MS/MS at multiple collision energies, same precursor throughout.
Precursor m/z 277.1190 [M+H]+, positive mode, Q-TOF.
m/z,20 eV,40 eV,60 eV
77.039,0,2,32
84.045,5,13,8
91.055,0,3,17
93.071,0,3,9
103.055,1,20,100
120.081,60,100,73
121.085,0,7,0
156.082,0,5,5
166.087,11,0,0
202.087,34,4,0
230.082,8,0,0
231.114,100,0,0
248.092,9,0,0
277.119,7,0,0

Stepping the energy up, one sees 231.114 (C13H15N2O2+) lose its lead to 103.055 (C8H7+).
Annotate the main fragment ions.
231.114 C13H15N2O2+, 202.087 C12H12NO2+, 166.087 C9H12NO2+, 120.081 C8H10N+, 103.055 C8H7+, 91.055 C7H7+, 84.045 C4H6NO+, 77.039 C6H5+
Anyone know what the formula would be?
C14H16N2O4
Proposed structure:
O=C1CC(C(=O)NC(Cc2ccccc2)C(=O)O)CN1
